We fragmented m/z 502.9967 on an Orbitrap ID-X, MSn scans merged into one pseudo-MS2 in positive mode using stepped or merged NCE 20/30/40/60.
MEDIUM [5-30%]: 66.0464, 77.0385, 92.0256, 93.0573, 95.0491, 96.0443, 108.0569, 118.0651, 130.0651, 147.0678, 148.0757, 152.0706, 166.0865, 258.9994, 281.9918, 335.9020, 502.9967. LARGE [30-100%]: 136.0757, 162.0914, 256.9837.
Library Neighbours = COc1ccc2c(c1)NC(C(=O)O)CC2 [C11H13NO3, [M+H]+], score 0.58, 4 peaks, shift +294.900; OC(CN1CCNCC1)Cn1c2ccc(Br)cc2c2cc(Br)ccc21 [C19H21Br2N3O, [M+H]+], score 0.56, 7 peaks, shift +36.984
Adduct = [M+H]+
Neutral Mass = 501.9892
Formula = C22H20Br2N2O2
Precursor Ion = C22H21Br2N2O2+
Diagnostic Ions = 77.0385 = phenyl
Groups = alcohol, methoxy, aniline nitrogen, benzene ring, indole, aryl bromide
Smiles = COc1cccc(NCC(O)Cn2c3ccc(Br)cc3c3cc(Br)ccc32)c1
Name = P7C3-OMe
